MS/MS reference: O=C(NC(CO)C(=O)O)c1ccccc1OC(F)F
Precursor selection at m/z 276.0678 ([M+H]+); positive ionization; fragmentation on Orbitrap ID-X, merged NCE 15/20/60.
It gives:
strong (>30%): 171.0252 123.0239
medium (5-30%): 88.0391 113.0395 256.0615 121.0282 276.0679
